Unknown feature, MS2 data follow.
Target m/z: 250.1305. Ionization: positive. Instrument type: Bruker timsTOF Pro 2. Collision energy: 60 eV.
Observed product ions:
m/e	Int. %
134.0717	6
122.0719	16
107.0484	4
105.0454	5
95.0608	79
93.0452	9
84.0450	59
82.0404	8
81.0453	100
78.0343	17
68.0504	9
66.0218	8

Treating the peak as [M+H]+ leaves a neutral of 250.1305 - 1.0073 = 249.1232 Da.
Candidate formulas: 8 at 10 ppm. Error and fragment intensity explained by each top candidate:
C8H16FN5O3 -2.0 ppm, 82%
C11H15N5O2 +2.6 ppm, 100%
C9H20N3O3P -4.0 ppm, 82%
C6H16ClN9 +6.0 ppm, 84%
C10H19NO6 +8.0 ppm, 23%
Selected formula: C11H15N5O2 (error +2.6 ppm, RDBE 7).
Subformula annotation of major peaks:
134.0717 C7H8N3+, loss of C4H8N2O2
122.0719 C6H8N3+, loss of C5H8N2O2
95.0608 C5H7N2+, loss of C6H9N3O2
93.0452 C5H5N2+, loss of C6H11N3O2
84.0450 C4H6NO+, loss of C7H10N4O
81.0453 C4H5N2+, loss of C7H11N3O2
78.0343 C5H4N+, loss of C6H12N4O2
68.0504 C4H6N+, loss of C7H10N4O2
66.0218 C3H2N2+, loss of C8H14N3O2
Candidate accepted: c1(C)cc(C(=O)NC2CNC(=O)C2)nc(NC)n1, C11H15N5O2.
